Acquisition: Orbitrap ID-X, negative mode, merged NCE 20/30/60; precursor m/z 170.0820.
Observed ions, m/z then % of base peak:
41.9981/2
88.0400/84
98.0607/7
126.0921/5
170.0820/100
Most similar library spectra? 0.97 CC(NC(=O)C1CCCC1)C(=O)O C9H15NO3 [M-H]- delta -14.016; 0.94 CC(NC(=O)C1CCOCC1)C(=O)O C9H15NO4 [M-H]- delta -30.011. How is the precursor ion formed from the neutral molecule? [M-H]-. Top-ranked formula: C8H13NO3. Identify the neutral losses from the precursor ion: CO2 (carbon dioxide) to 126.0921. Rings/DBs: 3. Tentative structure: CC(NC(=O)C1CCC1)C(=O)O.
